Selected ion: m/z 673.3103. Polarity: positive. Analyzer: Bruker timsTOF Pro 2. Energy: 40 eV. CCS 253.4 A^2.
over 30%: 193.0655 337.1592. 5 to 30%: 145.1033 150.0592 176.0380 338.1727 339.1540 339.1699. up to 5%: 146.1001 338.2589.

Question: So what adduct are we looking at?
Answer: [2M+H]+
Question: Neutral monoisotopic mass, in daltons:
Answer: 336.1508
Question: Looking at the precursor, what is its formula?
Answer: C34H49N4O6S2+
Question: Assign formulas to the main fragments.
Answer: 176.0380 C6H10NO3S+, 150.0592 C5H12NO2S+
Question: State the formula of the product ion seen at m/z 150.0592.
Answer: C5H12NO2S+
Question: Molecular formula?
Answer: C17H24N2O3S
Question: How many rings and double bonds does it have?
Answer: 7
Question: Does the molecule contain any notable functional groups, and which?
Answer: sulfone; urea; benzene ring; pyrrolidine
Question: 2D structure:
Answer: CC1CCC(NC(=O)N2CCC(S(C)(=O)=O)C2)c2ccccc21
